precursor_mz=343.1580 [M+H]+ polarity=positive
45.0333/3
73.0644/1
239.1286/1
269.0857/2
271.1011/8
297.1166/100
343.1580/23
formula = C18H22N4OS
fragments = 297.1166 C16H17N4S+; 271.1011 C14H15N4S+
smiles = CCOCCSc1nnc(C)c2cnn(-c3ccc(C)c(C)c3)c12
instrument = Orbitrap ID-X
collision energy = NCE 30
